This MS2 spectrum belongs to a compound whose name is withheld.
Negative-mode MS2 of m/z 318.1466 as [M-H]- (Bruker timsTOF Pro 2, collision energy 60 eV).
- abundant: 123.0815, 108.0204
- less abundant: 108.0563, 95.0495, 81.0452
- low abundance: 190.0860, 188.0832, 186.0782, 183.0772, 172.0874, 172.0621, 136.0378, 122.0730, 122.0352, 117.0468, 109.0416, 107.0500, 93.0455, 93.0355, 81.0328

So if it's [M-H]-, the molecule itself is 318.1466 + 1.0073 = 319.1539 Da.
Taking C16H21N3O4 from the 30 candidates at 10 ppm (+2.1 ppm error, RDBE 8).
Annotated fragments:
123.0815 C8H11O-, loss of C8H9N3O3
108.0563 C5H6N3-, loss of C11H14O4
108.0204 C4H2N3O-, loss of C12H18O3
107.0500 C7H7O-, loss of C9H13N3O3
95.0495 C6H7O-, loss of C10H13N3O3
93.0455 C5H5N2-, loss of C11H15NO4
Substructure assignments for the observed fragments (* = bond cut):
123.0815 *c1cc(CC)c(CC)o1
108.0204 *C(=O)Nc1cnn(*)c1
Match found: C16H21N3O4 / CCc1cc(C(=O)Nc2cnn(C(C)(C)C(=O)O)c2)oc1CC
